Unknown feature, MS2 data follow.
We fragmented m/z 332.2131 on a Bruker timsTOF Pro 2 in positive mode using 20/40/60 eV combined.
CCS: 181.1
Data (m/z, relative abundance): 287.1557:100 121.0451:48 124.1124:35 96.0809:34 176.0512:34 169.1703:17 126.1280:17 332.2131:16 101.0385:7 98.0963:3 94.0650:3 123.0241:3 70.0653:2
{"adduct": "[M+H]+", "fragments": "287.1557 C17H20FN2O+, 176.0512 C10H7FNO+, 169.1703 C10H21N2+, 126.1280 C8H16N+, 124.1124 C8H14N+, 96.0809 C6H10N+", "formula": "C19H26FN3O", "groups": "tertiary amine; benzene ring; piperidine; aryl fluoride", "smiles": "CN(C)CCC1CCN(Cc2ncc(-c3cccc(F)c3)o2)CC1", "name": "[2-(1-{[5-(3-fluorophenyl)-1,3-oxazol-2-yl]methyl}piperidin-4-yl)ethyl]dimethylamine"}
